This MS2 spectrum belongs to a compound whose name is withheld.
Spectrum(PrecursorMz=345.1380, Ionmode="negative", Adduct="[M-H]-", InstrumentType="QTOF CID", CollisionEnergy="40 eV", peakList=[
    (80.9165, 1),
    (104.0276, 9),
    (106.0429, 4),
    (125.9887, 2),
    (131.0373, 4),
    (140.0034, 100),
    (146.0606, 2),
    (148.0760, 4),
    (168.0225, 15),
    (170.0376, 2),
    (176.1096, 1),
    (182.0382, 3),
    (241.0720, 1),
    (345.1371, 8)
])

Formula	C19H23ClN2O2
Groups	amide; phenol; tertiary amine; benzene ring; aryl chloride
Smiles	CC(c1ccccc1)N(C)C(=O)CN(C)Cc1cc(O)ccc1Cl
